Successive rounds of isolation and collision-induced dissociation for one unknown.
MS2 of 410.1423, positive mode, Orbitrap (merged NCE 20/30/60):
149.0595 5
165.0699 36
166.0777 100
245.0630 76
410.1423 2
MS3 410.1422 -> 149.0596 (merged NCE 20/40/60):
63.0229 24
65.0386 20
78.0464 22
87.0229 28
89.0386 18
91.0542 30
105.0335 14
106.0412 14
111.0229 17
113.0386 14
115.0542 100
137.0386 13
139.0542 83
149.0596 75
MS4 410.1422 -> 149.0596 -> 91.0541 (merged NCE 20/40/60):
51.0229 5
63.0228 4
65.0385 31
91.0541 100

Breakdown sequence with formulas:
C23H24NO4S+ -(C14H15NO2S)-> C9H9O2+ -(C2H2O2)-> C7H7+
1. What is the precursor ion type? [M+H]+
2. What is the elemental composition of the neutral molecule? C23H23NO4S
3. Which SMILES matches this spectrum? COc1ccc(C)cc1C(=O)NC(c1ccccc1)c1cccc(S(C)(=O)=O)c1
